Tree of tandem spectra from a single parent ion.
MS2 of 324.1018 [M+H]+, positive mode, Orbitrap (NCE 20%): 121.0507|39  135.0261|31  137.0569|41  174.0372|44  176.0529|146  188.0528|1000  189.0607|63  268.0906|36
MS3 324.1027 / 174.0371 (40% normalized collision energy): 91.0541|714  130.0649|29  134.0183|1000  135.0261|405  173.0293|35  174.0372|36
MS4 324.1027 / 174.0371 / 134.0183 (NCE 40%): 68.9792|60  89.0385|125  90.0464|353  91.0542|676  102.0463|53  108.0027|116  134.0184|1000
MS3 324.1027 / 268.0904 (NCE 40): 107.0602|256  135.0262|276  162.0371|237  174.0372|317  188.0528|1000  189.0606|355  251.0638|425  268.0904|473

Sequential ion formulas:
C15H14N7S+, minus C5H6N6 gives C10H8NS+, minus C2H2N gives C8H6S+
C15H14N7S+, minus N4 gives C15H14N3S+
What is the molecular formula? C15H13N7S. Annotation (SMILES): c1ccc(-c2csc(CCNc3ccc4nnnn4n3)n2)cc1. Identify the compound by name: N-[2-(4-phenyl-1,3-thiazol-2-yl)ethyl]tetraazolo[1,5-b]pyridazin-6-amine.
